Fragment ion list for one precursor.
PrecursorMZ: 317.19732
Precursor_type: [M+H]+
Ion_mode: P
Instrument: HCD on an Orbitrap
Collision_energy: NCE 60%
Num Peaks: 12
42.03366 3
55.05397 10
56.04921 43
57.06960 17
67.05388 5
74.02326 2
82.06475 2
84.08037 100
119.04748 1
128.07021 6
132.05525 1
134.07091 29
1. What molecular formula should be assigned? C17H24N4O2
2. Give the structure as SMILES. CN(c1cc(C#N)ccn1)C1CCN(C(=O)OC(C)(C)C)CC1
